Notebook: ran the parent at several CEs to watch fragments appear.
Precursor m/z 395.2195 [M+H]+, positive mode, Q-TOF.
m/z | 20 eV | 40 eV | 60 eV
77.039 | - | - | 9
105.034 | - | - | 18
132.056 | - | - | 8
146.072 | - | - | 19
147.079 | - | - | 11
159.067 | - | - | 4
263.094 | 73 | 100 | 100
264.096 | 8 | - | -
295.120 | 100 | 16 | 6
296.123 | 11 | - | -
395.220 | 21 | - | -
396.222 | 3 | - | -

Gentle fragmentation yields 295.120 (C16H15N4O2+) as the main ion, while stronger fragmentation makes 263.094 (C15H11N4O+) the main ion.
FORMULA: C21H26N6O2
NAME: N-{2-methoxy-5-[(4-methylpiperazin-1-yl)methyl]phenyl}-3-methyl-3H-imidazo[4,5-b]pyridine-7-carboxamide
SMILES: COc1ccc(CN2CCN(C)CC2)cc1NC(=O)c1ccnc2c1ncn2C
